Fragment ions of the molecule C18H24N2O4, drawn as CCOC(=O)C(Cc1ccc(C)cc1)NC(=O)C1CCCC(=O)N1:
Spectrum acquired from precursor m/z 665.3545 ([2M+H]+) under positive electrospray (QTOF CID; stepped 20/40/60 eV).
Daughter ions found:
98.060 (5, C5H8NO+), 134.097 (25, C9H12N+), 191.107 (4, C12H15O2+), 208.134 (27, C12H18NO2+), 259.145 (31, C15H19N2O2+), 287.140 (3, C16H19N2O3+), 333.182 (100, C18H25N2O4+), 665.356 (2)
